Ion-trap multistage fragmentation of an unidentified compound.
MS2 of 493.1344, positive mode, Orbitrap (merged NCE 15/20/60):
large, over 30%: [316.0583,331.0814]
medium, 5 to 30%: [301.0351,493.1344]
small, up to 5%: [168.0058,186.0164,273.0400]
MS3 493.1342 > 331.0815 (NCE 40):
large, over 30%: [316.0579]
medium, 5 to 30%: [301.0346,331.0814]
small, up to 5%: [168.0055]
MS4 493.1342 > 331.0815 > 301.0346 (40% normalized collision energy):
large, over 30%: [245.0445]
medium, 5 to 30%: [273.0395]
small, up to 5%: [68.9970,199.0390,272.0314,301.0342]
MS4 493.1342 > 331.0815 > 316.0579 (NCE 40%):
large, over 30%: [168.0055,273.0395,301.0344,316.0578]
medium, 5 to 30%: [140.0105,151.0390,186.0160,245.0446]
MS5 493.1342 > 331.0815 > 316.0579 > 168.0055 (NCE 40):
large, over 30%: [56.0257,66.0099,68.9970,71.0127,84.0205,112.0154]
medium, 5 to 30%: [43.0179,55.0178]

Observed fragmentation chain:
C23H25O12+ -(C6H10O5)-> C17H15O7+ -(C2H6)-> C15H9O7+
C23H25O12+ -(C6H10O5)-> C17H15O7+ -(CH3)-> C16H12O7+
ADDUCT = [M+H]+
FORMULA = C23H24O12
CLASS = Phenylpropanoids and polyketides > Flavonoids > Flavonoid glycosides
NP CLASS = Shikimates and Phenylpropanoids / Flavonoids / Flavones
SMILES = COc1cc(-c2cc(=O)c3c(O)c(OC)c(OC4OC(CO)C(O)C(O)C4O)cc3o2)ccc1O
NAME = jaceoside
REPORTED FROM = Centaurea virgata, Centaurea kilaea, among others
